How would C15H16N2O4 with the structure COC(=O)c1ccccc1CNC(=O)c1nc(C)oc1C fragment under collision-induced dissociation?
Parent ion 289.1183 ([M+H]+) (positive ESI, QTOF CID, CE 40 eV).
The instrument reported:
+++, 30-100%: [124.040 [C6H6NO2+], 149.061 [C9H9O2+]]
++, 5-30%: [82.030 [C4H4NO+], 91.055 [C7H7+], 119.050 [C8H7O+]]
+, 0-5%: [96.045 [C5H6NO+], 146.061 [C9H8NO+], 174.056 [C10H8NO2+]]
